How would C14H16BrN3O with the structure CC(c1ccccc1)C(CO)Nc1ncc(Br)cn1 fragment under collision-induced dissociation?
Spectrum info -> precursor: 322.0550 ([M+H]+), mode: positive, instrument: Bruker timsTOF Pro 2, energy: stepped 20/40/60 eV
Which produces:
mz,intensity
77.039,13
79.054,15
91.054,100
103.054,11
105.070,79
107.049,14
131.086,28
149.097,20
173.967,22
185.966,14
304.044,8
322.055,28
Ion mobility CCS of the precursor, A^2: 164.0
